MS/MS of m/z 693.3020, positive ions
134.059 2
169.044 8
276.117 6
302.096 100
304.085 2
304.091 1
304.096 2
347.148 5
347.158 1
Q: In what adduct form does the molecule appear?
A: [2M+H]+
Q: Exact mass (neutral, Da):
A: 346.1463
Q: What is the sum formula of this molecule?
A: C17H22N4O2S
Q: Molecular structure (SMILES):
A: CNC(=O)Cc1nc(CNc2ccc(C(=O)NCC)cc2C)cs1
Q: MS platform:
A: Bruker timsTOF Pro 2
Q: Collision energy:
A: 40 eV
Q: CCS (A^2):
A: 247.1
